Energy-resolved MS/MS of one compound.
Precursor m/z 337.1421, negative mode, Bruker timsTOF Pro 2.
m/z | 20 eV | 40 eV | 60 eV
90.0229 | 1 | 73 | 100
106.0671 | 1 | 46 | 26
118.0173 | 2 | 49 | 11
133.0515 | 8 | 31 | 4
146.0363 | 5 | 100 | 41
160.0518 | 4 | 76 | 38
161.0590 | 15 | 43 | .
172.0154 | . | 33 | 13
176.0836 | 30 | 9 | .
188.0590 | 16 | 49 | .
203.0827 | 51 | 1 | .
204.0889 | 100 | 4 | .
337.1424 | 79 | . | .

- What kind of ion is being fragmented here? [M-H]-
- Assign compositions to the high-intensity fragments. 204.0889 C9H10N5O-; 203.0827 C11H11N2O2-; 188.0590 C8H6N5O-; 146.0363 C7H4N3O-; 133.0515 C6H5N4-; 106.0671 C7H8N-
- Which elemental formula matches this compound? C17H18N6O2
- Canonical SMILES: Cc1ccc(NC(=O)CN(C)C(=O)c2cnc3c(c2)nnn3C)cc1
